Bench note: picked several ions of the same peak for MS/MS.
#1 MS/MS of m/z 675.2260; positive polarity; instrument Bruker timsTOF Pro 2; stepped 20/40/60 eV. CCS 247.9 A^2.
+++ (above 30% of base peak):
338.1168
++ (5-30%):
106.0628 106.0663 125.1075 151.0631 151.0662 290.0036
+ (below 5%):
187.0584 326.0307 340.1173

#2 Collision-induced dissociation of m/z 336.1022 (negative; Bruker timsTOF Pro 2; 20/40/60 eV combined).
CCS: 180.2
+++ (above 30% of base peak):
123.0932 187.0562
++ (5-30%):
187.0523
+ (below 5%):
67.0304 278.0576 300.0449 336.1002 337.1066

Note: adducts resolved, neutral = 337.1094 from 675.2260 as [2M+H]+; 337.1095 from 336.1022 as [M-H]-.
1. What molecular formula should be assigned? C15H19N3O4S
2. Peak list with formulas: from the [2M+H]+ precursor, 338.1168 C15H20N3O4S+; 125.1075 C7H13N2+; 106.0663 C7H8N+
3. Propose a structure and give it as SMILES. CC(C)Cn1cnc(S(=O)(=O)Nc2ccc(CC(=O)O)cc2)c1
4. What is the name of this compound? 2-{4-[1-(2-methylpropyl)-1H-imidazole-4-sulfonamido]phenyl}acetic acid
